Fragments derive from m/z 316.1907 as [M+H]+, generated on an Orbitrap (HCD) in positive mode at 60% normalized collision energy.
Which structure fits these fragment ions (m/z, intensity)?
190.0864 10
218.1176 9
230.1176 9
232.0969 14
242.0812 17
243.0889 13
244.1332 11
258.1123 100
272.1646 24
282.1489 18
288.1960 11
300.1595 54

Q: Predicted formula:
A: C19H25NO3
Q: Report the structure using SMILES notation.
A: COc1cc2c(cc1OC)C1=CC(=O)C(CC(C)C)CN1CC2
